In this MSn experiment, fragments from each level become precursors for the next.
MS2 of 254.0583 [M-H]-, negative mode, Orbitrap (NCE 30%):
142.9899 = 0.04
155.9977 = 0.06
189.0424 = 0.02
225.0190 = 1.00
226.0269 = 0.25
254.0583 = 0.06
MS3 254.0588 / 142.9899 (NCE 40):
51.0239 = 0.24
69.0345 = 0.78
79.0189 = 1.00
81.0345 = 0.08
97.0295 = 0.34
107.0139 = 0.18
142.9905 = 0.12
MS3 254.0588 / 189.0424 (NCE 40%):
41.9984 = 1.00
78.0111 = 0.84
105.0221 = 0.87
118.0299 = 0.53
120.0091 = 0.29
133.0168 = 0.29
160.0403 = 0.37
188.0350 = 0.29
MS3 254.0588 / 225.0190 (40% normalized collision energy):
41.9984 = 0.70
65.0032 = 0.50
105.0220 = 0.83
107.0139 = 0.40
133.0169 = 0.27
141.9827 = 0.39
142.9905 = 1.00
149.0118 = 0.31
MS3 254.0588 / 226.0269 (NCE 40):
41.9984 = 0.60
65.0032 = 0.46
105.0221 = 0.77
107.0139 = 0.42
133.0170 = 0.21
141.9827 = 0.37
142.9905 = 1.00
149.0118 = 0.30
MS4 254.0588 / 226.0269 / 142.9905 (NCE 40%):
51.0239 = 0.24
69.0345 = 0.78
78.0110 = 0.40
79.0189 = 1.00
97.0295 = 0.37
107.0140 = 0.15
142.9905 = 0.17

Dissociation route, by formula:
C12H13ClNO3-, minus C6H9NO gives C6H4ClO2-
C12H13ClNO3-, minus C2H6Cl gives C10H7NO3-
C12H13ClNO3-, minus C2H5 gives C10H8ClNO3-
C12H13ClNO3-, minus C2H4 gives C10H9ClNO3-, minus C4H5NO gives C6H4ClO2-
- Determine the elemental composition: C12H14ClNO3
- Structure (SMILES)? CCOc1cc(C(=O)NC2CC2)cc(Cl)c1O
